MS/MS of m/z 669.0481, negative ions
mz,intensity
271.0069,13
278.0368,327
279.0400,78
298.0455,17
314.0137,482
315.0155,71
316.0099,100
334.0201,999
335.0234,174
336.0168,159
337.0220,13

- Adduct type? [2M-H]-
- What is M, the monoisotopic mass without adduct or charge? 335.0273
- What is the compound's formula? C15H8ClF2N3O2
- Interpreted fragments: 334.0201 C15H7ClF2N3O2-; 314.0137 C15H6ClFN3O2-
- Inferred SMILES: O=C(Nc1cc2c(=O)[nH]cnc2cc1F)c1ccc(F)c(Cl)c1
- MS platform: Bruker timsTOF Pro 2
- Energy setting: 20/40/60 eV combined
- Collision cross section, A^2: 227.0
